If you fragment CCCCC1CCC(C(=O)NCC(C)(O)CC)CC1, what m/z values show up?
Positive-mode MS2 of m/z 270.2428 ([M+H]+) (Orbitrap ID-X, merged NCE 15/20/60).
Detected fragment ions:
# m/z (Th);abundance
41.038;0.04
55.054;0.35
57.070;0.06
69.070;0.16
81.070;0.02
83.085;0.21
86.096;0.35
97.101;0.05
139.148;0.03
252.232;1.00
270.243;0.04
